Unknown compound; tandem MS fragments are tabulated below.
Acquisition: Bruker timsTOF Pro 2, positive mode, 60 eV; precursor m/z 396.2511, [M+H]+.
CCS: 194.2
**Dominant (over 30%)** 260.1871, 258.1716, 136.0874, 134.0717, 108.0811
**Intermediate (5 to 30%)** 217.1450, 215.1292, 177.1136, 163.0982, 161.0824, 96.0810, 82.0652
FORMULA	C21H29N7O
SMILES	CN1CC2CN(c3cc4c(nn3)CCN(C(=O)NCC3(CC#N)CC3)C4)CC2C1
